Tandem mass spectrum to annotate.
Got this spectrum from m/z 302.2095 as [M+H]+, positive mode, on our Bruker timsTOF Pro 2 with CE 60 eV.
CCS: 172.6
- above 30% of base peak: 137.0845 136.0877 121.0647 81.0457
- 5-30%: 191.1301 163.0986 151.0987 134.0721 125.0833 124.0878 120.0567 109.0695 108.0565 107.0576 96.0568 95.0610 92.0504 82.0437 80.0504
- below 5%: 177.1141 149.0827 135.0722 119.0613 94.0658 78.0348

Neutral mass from [M+H]+: 302.2095 - 1.0073 = 301.2022 Da.
Got 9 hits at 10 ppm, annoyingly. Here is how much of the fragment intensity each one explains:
C12H24FN7O -1.4 ppm, 70%
C15H23N7 +2.4 ppm, 81%
C12H27N7S -8.8 ppm, 66%
Top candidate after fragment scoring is C15H23N7 at +2.4 ppm with RDBE 8.
Observed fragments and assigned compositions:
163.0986 C8H11N4+, loss of C7H13N3
137.0845 C6H9N4+, loss of C9H15N3
136.0877 C7H10N3+, loss of C8H14N4
125.0833 C5H9N4+, loss of C10H15N3
121.0647 C6H7N3+, loss of C9H17N4
120.0567 C6H6N3+, loss of C9H18N4
108.0565 C5H6N3+, loss of C10H18N4
96.0568 C4H6N3+, loss of C11H18N4
81.0457 C4H5N2+, loss of C11H19N5
Cleavage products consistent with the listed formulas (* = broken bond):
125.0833 *N(*)c1cc(NC)ncn1
121.0647 *C(*)c1nncn1C(C)C
108.0565 *c1cc(NC)ncn1
81.0457 *c1cc(*)ncn1
The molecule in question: N-methyl-6-{3-[4-(propan-2-yl)-4H-1,2,4-triazol-3-yl]piperidin-1-yl}pyrimidin-4-amine (C15H23N7), SMILES c1c(NC)ncnc1N1CCCC(c2nncn2C(C)C)C1.
